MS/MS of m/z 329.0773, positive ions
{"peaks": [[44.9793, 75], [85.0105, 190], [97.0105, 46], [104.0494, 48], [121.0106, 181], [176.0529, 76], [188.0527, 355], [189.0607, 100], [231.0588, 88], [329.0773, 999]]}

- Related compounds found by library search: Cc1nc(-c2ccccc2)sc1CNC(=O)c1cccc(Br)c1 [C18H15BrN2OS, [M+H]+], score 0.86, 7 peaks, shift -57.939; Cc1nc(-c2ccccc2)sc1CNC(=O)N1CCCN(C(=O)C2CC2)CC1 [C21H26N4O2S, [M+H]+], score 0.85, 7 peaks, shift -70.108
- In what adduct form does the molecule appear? [M+H]+
- Which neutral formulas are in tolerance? C17H16N2OS2 (-1.2 ppm), C16H12N2O6 (+1.5 ppm), C15H17ClO6 (-4.1 ppm); 47 CHNOPSFCl formulas within 5 ppm
- Based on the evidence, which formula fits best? C17H16N2OS2
- Ring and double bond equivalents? 11
- Can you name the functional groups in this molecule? amide; benzene ring; thiophene; thiazole
- SMILES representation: Cc1nc(-c2ccccc2)sc1CNC(=O)Cc1cccs1
- Which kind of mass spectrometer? Orbitrap ID-X, MSn scans merged into one pseudo-MS2
- Energy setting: stepped or merged NCE 15/20/40/45/60
